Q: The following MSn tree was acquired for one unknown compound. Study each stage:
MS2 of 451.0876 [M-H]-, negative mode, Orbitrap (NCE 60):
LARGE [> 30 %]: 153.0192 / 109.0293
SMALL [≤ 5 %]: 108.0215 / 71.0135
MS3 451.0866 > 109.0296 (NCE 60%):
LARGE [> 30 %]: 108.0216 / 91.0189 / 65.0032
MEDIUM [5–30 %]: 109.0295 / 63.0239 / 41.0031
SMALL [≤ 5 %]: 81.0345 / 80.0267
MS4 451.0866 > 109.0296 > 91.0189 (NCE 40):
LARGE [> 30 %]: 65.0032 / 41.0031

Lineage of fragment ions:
C20H19O12- -(C14H14O10)-> C6H5O2- -(H2O)-> C6H3O-
{"formula": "C20H20O12", "class": "Benzenoids > Benzene and substituted derivatives > Benzoic acids and derivatives", "smiles": "O=C(OCC1OC(OC(=O)c2ccc(O)c(O)c2)C(O)C(O)C1O)c1ccc(O)c(O)c1"}
